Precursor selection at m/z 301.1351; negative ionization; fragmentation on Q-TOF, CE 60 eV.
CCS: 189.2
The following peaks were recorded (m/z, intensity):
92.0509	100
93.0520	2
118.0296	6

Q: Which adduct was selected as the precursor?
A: [M-H]-
Q: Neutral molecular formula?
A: C20H18N2O
Q: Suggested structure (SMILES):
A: O=C(Cc1ccncc1)NC1CC1c1cccc2ccccc12
